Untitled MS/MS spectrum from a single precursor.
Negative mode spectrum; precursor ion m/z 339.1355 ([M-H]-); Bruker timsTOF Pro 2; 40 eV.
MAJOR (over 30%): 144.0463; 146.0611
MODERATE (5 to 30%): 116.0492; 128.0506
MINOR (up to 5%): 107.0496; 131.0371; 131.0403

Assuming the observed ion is [M-H]-, M is 339.1355 + 1.0073 = 340.1428 Da.
A 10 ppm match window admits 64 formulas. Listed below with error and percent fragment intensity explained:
C12H20N8O2S -0.6 ppm, 100%
C19H20N2O4 +1.4 ppm, 99%
C16H21FN2O5 -2.0 ppm, 100%
C17H22F2N2OS +2.0 ppm, 100%
C12H17FN8O3 +5.9 ppm, 100%
Tie-break: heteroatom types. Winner C19H20N2O4 (+1.4 ppm, RDBE 11); runner-up C12H20N8O2S needs more element kinds.
Going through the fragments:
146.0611 C9H8NO-, loss of C10H11NO3
144.0463 C9H6NO-, loss of C10H13NO3
128.0506 C9H6N-, loss of C10H13NO4
116.0492 C8H6N-, loss of C11H13NO4
Product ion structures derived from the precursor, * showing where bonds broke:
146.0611 *C1CC(=O)Nc2ccccc21
144.0463 *C1CC(=O)Nc2ccccc21
Our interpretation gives N-[(2,4-dimethoxyphenyl)methyl]-2-oxo-1,2,3,4-tetrahydroquinoline-4-carboxamide (C19H20N2O4): COc1ccc(CNC(=O)C2CC(=O)Nc3ccccc32)c(OC)c1
